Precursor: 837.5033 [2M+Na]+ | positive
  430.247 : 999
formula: C25H33N3O2
precursor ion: C50H66N6NaO4+
fragments: 430.247 C25H33N3NaO2+
instrument: Bruker timsTOF Pro 2
collision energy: 60 eV
ccs: 292.3
